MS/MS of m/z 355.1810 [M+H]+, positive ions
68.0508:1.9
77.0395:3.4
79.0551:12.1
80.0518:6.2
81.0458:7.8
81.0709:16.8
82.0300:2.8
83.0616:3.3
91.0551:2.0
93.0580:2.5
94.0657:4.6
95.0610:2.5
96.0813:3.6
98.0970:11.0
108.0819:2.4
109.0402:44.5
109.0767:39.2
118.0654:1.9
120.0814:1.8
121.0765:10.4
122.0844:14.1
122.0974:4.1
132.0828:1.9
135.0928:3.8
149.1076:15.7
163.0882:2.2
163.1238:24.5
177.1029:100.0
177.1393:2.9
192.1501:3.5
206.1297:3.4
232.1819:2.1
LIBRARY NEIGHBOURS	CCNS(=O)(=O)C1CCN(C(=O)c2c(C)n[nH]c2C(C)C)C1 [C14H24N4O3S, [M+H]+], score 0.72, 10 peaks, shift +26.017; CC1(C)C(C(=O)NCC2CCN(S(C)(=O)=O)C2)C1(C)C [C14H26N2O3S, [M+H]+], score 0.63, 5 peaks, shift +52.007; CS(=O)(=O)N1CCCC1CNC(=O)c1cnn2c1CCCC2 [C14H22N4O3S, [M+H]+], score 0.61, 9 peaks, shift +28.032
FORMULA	C16H26N4O3S
FRAGMENTS	177.1029 C10H13N2O+; 149.1076 C9H13N2+; 109.0767 C6H9N2+; 109.0402 C5H5N2O+; 81.0709 C6H9+
NAME	[1-(3-cyclopentyl-1-methyl-1H-pyrazole-5-carbonyl)piperidin-3-yl]methanesulfonamide
SMILES	NS(=O)(=O)CC1CCCN(C(=O)c2cc(C3CCCC3)nn2C)C1
INSTRUMENT	Bruker timsTOF Pro 2
COLLISION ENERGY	60 eV
CCS	181.6
